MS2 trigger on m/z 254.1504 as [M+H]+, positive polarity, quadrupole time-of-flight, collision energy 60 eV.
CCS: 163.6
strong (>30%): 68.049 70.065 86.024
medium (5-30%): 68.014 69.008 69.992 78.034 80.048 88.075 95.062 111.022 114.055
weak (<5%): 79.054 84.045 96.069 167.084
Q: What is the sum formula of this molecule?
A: C12H19N3O3
Q: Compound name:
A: (3S)-N-(5-tert-butyl-1,2-oxazol-3-yl)-3-hydroxypyrrolidine-1-carboxamide
Q: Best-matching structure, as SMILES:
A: CC(C)(C)c1cc(NC(=O)N2CCC(O)C2)no1
